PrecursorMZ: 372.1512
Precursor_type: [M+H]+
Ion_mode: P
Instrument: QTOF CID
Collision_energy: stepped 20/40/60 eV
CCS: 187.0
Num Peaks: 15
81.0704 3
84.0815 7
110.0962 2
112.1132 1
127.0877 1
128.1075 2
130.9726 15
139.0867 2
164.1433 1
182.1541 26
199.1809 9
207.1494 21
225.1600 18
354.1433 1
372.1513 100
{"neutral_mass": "371.1434", "precursor_ion": "C17H27ClN3O2S+", "diagnostic_ions": "84.0815 = tetrahydropyridinium (piperidine type)", "formula": "C17H26ClN3O2S", "name": "3-[(5-chlorothiophen-2-yl)methyl]-1-[1-(2-hydroxycyclohexyl)piperidin-4-yl]urea", "smiles": "c1cc(Cl)sc1CNC(=O)NC1CCN(C2CCCCC2O)CC1"}
